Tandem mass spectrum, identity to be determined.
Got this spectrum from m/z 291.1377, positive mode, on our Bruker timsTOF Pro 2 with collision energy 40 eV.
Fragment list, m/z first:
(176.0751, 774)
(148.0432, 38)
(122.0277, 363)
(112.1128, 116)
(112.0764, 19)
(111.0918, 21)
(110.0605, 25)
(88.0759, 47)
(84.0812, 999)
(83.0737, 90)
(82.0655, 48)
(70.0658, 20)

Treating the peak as [M+H]+ leaves a neutral of 291.1377 - 1.0073 = 290.1304 Da.
29 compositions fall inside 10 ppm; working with C12H22N2O4S (+1.4 ppm; RDBE 3).
Reading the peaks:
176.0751 C7H14NO2S+, loss of C5H9NO2
122.0277 C3H8NO2S+, loss of C9H15NO2
112.1128 C7H14N+, loss of C5H9NO4S
84.0812 C5H10N+, loss of C7H13NO4S; tetrahydropyridinium (piperidine type)
83.0737 C5H9N+, loss of C7H14NO4S
The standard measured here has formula C12H22N2O4S and structure CCS(=O)(=O)N1CCCC(C(=O)NC2CC(O)C2)C1.
